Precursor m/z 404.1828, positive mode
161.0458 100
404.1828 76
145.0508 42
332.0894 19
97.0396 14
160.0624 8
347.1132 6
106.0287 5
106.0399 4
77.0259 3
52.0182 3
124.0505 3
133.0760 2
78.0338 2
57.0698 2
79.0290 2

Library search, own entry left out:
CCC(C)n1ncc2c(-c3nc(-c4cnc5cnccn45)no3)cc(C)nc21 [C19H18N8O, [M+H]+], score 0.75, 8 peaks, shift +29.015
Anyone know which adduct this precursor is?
[M+H]+
Formula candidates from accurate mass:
C21H21N7O2 (-0.4 ppm), C19H34NO2PS2 (-3.3 ppm), C26H26FNS (-3.7 ppm), C19H26N5O3P (-4.5 ppm); 53 CHNOPSFCl formulas within 5 ppm
Which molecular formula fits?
C21H21N7O2
Which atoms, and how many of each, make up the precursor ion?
C21H22N7O2+
Which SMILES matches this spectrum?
CCc1cc(-c2nc(-c3cnc4cnccn34)no2)c2c(CC(C)(C)C)noc2n1
MS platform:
Orbitrap ID-X
Energy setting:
merged NCE 20/45/60
